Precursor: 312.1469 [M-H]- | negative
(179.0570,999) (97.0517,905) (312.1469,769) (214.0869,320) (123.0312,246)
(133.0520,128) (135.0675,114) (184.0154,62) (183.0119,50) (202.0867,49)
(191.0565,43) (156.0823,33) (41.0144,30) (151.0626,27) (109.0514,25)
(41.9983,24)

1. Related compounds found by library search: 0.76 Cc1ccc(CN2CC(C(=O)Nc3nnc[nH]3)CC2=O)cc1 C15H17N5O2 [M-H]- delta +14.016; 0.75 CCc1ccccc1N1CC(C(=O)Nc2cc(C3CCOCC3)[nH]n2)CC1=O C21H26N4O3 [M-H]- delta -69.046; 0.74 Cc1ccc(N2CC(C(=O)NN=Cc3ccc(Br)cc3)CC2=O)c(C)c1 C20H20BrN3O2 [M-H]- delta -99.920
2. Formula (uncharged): C16H19N5O2
3. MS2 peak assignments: 214.0869 C13H12NO2-; 179.0570 C7H7N4O2-; 133.0520 C6H5N4-; 123.0312 C4H3N4O-; 97.0517 C3H5N4-
4. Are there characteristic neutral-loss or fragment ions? 41.9983 = cyanate
5. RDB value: 10
6. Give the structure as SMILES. CCc1ccccc1N1CC(C(=O)Nc2n[nH]c(C)n2)CC1=O
7. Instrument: Orbitrap ID-X
8. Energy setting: NCE 20/30/60 merged
